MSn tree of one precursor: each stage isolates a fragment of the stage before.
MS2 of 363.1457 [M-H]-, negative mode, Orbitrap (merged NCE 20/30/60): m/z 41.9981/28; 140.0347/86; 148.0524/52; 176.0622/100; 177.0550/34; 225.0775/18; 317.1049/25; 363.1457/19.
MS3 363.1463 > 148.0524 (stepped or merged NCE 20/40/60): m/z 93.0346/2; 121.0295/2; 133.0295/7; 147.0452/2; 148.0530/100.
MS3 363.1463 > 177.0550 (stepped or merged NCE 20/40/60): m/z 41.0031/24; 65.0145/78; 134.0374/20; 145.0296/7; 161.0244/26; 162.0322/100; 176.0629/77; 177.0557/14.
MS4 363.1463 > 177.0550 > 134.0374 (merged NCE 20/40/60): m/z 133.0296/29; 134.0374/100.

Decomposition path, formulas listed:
C20H19N4O3- -(C10H10N4)-> C10H9O3- -(C2H3O)-> C8H6O2-
1. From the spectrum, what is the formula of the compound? C20H20N4O3
2. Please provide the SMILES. COc1ccc2c(c1)CC(C(=O)NCc1ccnc(-n3ccnc3)c1)CO2
